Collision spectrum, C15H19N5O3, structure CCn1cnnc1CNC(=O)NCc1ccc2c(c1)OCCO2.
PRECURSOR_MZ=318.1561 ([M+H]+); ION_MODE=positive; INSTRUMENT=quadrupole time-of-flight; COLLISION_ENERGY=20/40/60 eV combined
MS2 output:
       MZ  I(rel) %       Ion
  70.0403       6.4   C2H4N3+
  77.0386      10.5     C6H5+
  82.0403       5.0   C3H4N3+
  91.0551       3.7     C7H7+
  93.0705       2.2     C7H9+
  98.0719      22.4   C4H8N3+
 105.0339       6.2    C7H5O+
 110.0719      24.5   C5H8N3+
 121.0653       6.1    C8H9O+
 123.0449      14.6   C7H7O2+
 127.0983      51.3  C5H11N4+
 131.0497       2.9    C9H7O+
 149.0604     100.0   C9H9O2+
 153.0777      28.2  C6H9N4O+
 318.1560       4.5 C15H20N5O3+
Ion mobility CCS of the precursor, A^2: 175.1
